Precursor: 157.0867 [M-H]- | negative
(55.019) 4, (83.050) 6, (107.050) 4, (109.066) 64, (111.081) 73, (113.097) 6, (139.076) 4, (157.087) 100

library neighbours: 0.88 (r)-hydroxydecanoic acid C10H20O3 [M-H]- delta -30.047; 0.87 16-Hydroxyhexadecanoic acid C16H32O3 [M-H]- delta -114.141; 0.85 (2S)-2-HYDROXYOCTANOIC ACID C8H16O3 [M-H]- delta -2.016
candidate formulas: C8H14O3 (-2.0 ppm)
formula: C8H14O3
precursor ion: C8H13O3-
fragments: 139.076 C8H11O2-; 113.097 C7H13O-; 111.081 C7H11O-; 109.066 C7H9O-; 83.050 C5H7O-
neutral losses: H2O (water) to 139.076; CO2 (carbon dioxide) to 113.097; CH2O2 (formic acid (or H2O + CO)) to 111.081
smiles: O=C(O)CC1CCCCC1O
instrument: Orbitrap ID-X, MSn scans merged into one pseudo-MS2
collision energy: merged NCE 20/30/40/60
